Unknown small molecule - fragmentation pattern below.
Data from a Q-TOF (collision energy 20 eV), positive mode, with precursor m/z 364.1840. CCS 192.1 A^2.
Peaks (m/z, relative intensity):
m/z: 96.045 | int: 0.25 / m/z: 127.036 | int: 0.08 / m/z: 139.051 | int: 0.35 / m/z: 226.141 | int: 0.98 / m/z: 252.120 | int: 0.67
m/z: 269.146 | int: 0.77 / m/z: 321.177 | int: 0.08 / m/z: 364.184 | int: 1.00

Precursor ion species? [M+H]+. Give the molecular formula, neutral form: C19H23F2N3O2. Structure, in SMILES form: Cc1ocnc1CNC(=O)N1CCC(CCc2ccc(F)cc2F)CC1.
